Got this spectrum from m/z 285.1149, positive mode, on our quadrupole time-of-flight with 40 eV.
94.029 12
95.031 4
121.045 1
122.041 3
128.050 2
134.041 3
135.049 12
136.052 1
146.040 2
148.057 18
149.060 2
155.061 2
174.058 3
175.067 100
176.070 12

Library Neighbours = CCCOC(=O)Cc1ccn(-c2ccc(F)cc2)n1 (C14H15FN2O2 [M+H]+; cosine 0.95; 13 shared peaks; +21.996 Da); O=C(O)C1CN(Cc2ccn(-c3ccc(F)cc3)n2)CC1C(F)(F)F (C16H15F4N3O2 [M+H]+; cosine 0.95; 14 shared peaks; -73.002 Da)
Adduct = [M+H]+
Formula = C15H13FN4O
Smiles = O=C(NCc1ccn(-c2ccc(F)cc2)n1)c1ccc[nH]1
